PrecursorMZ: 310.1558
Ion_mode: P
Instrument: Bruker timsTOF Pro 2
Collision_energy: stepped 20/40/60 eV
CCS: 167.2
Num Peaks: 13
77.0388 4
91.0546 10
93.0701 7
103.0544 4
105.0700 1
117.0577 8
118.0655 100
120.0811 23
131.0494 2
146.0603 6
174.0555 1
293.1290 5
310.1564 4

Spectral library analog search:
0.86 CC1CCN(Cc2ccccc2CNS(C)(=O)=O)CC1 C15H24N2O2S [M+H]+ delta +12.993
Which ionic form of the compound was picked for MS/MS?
[M+H]+
Q: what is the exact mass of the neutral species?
309.1477
Formula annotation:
C18H19N3O2
Fingerprint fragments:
91.0546 = benzyl/tropylium; 77.0388 = phenyl
Which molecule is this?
N-[2-(3-carbamoylphenyl)ethyl]-2,3-dihydro-1H-isoindole-2-carboxamide
Structure, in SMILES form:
NC(=O)c1cccc(CCNC(=O)N2Cc3ccccc3C2)c1
